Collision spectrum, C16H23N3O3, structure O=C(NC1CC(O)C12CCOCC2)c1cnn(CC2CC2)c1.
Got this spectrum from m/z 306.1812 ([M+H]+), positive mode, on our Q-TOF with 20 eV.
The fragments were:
149.072	100
306.181	34
140.108	7
288.171	7
95.025	5
